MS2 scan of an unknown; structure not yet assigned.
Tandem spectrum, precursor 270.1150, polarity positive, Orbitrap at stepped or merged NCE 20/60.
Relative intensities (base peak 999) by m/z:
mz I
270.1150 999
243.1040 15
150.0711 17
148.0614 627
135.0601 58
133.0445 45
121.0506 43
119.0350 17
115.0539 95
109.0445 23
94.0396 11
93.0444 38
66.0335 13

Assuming [M+H]+, subtracting the adduct gives 270.1150 - 1.0073 = 269.1077 Da for the neutral.
Note: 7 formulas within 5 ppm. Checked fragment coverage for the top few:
C14H12FN5 +0.2 ppm, 100%
C13H19NO3S -3.1 ppm, 12%
C11H13F2N5O -4.1 ppm, 100%
Tied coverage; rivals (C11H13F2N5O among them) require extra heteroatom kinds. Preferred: C14H12FN5, +0.2 ppm, RDBE 11.
Top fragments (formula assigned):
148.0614 C6H6N5+, loss of C8H7F
135.0601 C9H8F+, loss of C5H5N5
133.0445 C9H6F+, loss of C5H7N5
121.0506 C5H5N4+, loss of C9H8FN
115.0539 C9H7+, loss of C5H6FN5
Fragment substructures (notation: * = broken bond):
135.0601 *CCc1cccc(F)c1C*
133.0445 *CCc1cccc(F)c1C*
121.0506 *c1ncnc2[nH]ncc12
Compound: Fc1cccc2c1CN(c1ncnc3[nH]ncc13)CC2; Formula: C14H12FN5
